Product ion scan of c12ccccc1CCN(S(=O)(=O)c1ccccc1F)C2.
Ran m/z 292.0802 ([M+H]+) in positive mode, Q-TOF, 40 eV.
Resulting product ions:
MZ: 95.029; 104.062; 105.070; 117.058; 130.066; 132.081; 158.992
height: 12; 5; 9; 8; 3; 100; 3
CCS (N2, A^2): 157.0
